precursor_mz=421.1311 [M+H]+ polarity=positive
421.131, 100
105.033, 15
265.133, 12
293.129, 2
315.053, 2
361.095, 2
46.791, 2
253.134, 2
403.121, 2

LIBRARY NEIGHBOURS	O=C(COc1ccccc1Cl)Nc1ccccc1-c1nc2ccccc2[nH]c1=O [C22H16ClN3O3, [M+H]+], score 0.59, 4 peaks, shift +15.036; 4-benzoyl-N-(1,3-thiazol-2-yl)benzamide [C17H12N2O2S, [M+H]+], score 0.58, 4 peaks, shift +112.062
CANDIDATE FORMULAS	C24H21ClN2O3 (-0.6 ppm), C21H24O7S (-1.1 ppm), C12H24ClF2N6O4P (-3.6 ppm), C18H25FO8S (-3.8 ppm), C16H26FN4O2PS2 (+4.6 ppm); 111 CHNOPSFCl formulas within 5 ppm
FORMULA	C24H21ClN2O3
FRAGMENTS	265.133 C17H17N2O+, 105.033 C7H5O+
DIAGNOSTIC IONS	105.033 = benzoyl
SMILES	O=C(COc1ccc(Cl)cc1)Nc1ccc2c(c1)N(C(=O)c1ccccc1)CCC2
INSTRUMENT	Orbitrap ID-X
COLLISION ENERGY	20% (normalized)
